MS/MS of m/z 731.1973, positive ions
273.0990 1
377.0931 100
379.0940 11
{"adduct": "[2M+Na]+", "formula": "C19H18N2O3S", "instrument": "Bruker timsTOF Pro 2", "collision_energy": "stepped 20/40/60 eV", "ccs": "271.8"}
